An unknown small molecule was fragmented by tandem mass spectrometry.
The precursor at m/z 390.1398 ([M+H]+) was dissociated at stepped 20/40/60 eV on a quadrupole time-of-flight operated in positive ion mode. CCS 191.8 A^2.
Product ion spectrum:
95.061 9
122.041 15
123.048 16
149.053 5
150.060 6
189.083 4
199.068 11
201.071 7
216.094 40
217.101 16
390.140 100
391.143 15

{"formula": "C18H20FN5O2S", "smiles": "c1(F)cccc(-c2n[nH]c(C3CC3)c2NS(=O)(=O)c2cnn(C(C)C)c2)c1"}
